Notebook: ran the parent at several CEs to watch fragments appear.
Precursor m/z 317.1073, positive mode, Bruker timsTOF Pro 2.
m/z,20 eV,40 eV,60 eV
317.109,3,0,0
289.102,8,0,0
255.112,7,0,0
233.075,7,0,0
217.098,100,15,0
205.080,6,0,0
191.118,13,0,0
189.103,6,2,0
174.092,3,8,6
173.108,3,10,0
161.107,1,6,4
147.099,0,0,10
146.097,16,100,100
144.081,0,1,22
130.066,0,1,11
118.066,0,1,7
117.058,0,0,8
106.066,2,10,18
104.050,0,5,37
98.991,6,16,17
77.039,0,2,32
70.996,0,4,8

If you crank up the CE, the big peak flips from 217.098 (C12H13N2O2+) to 146.097 (C10H12N+).
Question: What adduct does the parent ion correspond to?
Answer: [M+H]+
Question: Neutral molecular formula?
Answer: C15H16N4O2S
Question: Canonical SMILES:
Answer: Cc1nnsc1C(=O)NC1CCCN(c2ccccc2)C1=O
